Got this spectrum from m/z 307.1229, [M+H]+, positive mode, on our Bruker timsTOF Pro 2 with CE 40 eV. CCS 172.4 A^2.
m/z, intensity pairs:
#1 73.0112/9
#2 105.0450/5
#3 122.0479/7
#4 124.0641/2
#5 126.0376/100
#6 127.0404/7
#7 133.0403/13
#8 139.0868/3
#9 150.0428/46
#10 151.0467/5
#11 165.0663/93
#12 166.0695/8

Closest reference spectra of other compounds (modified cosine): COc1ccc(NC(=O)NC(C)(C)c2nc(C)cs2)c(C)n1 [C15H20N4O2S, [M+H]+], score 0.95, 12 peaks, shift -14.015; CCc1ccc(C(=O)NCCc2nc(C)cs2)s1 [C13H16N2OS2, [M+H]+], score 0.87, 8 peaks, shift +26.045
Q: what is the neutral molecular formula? C14H18N4O2S
Write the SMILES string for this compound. s1c(C)cnc1C(C)NC(=O)Nc1ccc(OC)nc1C
